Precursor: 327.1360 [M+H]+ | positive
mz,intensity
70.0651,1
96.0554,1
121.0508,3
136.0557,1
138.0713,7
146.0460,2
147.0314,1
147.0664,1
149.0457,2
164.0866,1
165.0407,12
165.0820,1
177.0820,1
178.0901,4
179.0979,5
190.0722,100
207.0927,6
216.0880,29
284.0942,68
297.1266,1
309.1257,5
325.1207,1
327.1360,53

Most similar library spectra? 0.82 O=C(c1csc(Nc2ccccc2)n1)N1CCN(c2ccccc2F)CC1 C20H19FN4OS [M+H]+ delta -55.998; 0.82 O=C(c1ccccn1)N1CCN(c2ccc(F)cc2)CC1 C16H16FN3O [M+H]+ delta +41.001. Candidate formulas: C16H15FN6O (-1.3 ppm), C10H23ClN6O2S (-1.4 ppm), C15H25ClF2OS (+1.4 ppm), C19H14N6 (+2.2 ppm); 27 CHNOPSFCl formulas within 5 ppm. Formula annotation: C16H15FN6O. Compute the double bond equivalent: 12. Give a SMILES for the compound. O=C(c1nc2ncccn2n1)N1CCN(c2ccc(F)cc2)CC1. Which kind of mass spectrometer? Orbitrap ID-X. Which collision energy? NCE 30.
